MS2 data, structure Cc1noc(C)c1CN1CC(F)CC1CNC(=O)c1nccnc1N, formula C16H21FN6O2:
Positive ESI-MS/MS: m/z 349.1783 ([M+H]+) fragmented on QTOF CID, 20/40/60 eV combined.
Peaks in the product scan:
> 30 %:
110.0610 / 240.1264 / 349.1790
5–30 %:
68.0506 / 102.0721 / 222.1161 / 223.1019 / 252.1261
≤ 5 %:
94.0407
CCS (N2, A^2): 177.6
